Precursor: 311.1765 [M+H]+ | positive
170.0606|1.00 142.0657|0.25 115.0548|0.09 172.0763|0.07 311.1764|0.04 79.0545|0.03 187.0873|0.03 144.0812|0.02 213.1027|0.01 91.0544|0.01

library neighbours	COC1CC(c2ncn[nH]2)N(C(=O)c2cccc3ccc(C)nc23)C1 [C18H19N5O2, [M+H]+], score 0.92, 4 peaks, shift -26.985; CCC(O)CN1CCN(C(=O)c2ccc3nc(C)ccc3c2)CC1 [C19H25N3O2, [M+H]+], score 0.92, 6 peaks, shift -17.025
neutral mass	310.1681
candidate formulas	C9H23FN8OS (-2.4 ppm), C11H24ClFN6O (+2.6 ppm), C19H22N2O2 (+3.5 ppm), C9H20F2N8O2 (+4.8 ppm), C16H26ClF3 (+5.5 ppm); 25 CHNOPSFCl formulas within 10 ppm
formula	C19H22N2O2
fragments	172.0763 C11H10NO+, 170.0606 C11H8NO+, 142.0657 C10H8N+
rdbe	10
smiles	C12CC(CO)CC1CC2NC(=O)c1cnc2ccccc2c1C
instrument	Bruker timsTOF Pro 2
collision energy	40 eV
ccs	176.8
